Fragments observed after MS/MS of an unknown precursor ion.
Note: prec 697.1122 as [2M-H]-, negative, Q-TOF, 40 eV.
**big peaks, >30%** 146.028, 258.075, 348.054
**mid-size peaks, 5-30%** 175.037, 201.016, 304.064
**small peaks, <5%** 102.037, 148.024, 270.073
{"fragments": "258.075 C12H11F3NO2-, 146.028 C5H8NO2S-", "formula": "C14H14F3NO4S", "groups": "carboxylic acid; amide; thioether; benzene ring; trifluoromethyl", "smiles": "C(=O)(O)C1(NC(=O)Cc2ccc(OC(F)(F)F)cc2)CCSC1"}
